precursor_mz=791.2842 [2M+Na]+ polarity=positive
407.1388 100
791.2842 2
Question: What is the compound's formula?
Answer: C21H21FN2O4
Question: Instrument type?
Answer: Bruker timsTOF Pro 2
Question: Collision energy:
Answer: 20 eV
Question: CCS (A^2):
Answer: 268.6
